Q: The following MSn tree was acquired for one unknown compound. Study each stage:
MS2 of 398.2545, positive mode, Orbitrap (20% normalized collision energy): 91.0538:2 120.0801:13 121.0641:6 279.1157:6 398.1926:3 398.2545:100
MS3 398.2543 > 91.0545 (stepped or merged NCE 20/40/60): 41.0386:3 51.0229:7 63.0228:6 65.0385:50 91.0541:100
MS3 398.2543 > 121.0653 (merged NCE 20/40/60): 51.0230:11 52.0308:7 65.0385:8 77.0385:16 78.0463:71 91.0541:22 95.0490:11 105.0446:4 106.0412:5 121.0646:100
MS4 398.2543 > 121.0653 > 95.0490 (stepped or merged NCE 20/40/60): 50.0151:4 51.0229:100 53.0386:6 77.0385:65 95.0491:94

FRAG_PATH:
C22H32N5O2+ -(C15H25N5O2)-> C7H7+
C22H32N5O2+ -(C14H23N5O)-> C8H9O+ -(C2H2)-> C6H7O+
- Adduct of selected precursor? [M+H]+
- Suggest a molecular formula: C22H31N5O2
- Top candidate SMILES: CCNc1cc(N2CCC(CCC(=O)NCc3ccc(OC)cc3)CC2)ncn1
- Name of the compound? 3-{1-[6-(ETHYLAMINO)PYRIMIDIN-4-YL]PIPERIDIN-4-YL}-N-[(4-METHOXYPHENYL)METHYL]PROPANAMIDE
